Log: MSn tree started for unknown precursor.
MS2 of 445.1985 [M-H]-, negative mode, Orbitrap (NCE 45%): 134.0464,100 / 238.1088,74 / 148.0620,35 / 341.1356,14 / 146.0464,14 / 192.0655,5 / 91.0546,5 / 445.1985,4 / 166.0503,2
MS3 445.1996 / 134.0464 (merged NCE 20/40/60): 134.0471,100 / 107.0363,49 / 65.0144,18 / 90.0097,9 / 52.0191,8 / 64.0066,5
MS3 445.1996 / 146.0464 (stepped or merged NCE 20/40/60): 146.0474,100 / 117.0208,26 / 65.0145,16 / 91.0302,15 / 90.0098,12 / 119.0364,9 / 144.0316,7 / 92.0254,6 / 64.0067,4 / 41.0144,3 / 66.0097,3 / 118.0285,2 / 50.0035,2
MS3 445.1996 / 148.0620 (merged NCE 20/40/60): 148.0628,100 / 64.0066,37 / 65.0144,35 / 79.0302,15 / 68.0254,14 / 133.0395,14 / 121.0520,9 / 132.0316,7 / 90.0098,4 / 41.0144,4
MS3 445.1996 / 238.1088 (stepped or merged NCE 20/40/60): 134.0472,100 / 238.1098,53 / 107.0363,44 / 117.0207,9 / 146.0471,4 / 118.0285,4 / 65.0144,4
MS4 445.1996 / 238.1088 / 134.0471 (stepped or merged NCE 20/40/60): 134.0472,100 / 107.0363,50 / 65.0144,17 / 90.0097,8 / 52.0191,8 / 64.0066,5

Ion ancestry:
C24H25N6O3-, minus C19H21NO3 gives C5H4N5-
C24H25N6O3-, minus C18H21NO3 gives C6H4N5-
C24H25N6O3-, minus C18H19NO3 gives C6H6N5-
C24H25N6O3-, minus C11H13NO3 gives C13H12N5-, minus C8H8 gives C5H4N5-
Chemical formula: C24H26N6O3
Give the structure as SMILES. COc1cc(OC)cc(C(=O)NCCn2ncc3c(NCCc4ccccc4)ncnc32)c1
